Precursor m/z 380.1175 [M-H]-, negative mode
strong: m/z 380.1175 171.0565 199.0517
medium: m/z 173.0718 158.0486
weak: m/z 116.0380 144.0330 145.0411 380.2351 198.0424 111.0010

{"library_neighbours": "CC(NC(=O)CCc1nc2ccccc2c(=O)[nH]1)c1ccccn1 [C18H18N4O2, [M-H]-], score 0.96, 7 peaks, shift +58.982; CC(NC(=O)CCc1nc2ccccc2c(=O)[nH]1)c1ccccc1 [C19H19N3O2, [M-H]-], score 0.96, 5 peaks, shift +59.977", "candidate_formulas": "C21H20ClN3O2 (+1.0 ppm), C13H26F3NO4S2 (-2.0 ppm), C16H17F6N3O (-7.4 ppm), C17H15F4N5O (+9.2 ppm); 118 CHNOPSFCl formulas within 10 ppm", "formula": "C21H20ClN3O2", "groups": "amide; benzene ring; pyrimidine; aryl chloride", "smiles": "C1CC1C(NC(=O)CCc1nc2ccccc2c(=O)[nH]1)c1ccc(Cl)cc1", "instrument": "Bruker timsTOF Pro 2", "collision_energy": "stepped 20/40/60 eV", "ccs": "191.9"}
